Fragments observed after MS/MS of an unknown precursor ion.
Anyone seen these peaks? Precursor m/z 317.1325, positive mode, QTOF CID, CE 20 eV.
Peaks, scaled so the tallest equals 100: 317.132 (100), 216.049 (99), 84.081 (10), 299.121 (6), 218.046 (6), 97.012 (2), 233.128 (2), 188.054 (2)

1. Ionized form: [M+H]+
2. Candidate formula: C17H20N2O2S
3. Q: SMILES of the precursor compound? O=C(c1cccc(NCc2ccsc2)c1)N1CCCC(O)C1
